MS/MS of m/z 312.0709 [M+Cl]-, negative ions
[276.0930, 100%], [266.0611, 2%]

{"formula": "C17H12FN3", "rdbe": "13", "smiles": "N#Cc1c(N)[nH]c2cc(C=Cc3cccc(F)c3)ccc12", "instrument": "Orbitrap ID-X", "collision_energy": "NCE 20%"}
